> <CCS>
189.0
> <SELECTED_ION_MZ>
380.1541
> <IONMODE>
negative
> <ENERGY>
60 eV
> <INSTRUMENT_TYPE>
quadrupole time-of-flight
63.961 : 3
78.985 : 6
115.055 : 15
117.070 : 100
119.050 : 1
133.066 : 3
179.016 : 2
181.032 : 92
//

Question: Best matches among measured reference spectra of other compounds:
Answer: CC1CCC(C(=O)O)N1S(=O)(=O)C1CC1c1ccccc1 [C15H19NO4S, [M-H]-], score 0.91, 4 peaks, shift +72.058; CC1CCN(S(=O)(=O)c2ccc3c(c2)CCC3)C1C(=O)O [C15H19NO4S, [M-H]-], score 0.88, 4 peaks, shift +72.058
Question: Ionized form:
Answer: [M+HCOO]-
Question: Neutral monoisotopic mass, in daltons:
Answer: 335.1555
Question: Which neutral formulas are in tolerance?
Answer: C18H25NO3S (+1.1 ppm), C19H18FN5 (+3.8 ppm), C15H24ClF2N3O (-5.1 ppm), C9H24F2N5O4P (+7.5 ppm), C11H25F3N3O3P (-8.0 ppm); 37 CHNOPSFCl formulas within 10 ppm
Question: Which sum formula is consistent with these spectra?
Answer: C18H25NO3S
Question: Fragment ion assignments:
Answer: 181.032 C9H9O2S-, 117.070 C9H9-, 115.055 C9H7-
Question: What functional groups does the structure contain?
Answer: amide; sulfone; benzene ring
Question: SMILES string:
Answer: CC1CCCC(C)C1NC(=O)C1CCS(=O)(=O)c2ccccc21
